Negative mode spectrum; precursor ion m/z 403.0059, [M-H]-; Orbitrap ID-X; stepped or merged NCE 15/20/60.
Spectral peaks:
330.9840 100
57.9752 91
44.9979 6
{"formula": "C17H12N2O6S2", "smiles": "O=C(O)CCN1C(=O)C(=Cc2ccc(-c3ccc([N+](=O)[O-])cc3)o2)SC1=S"}
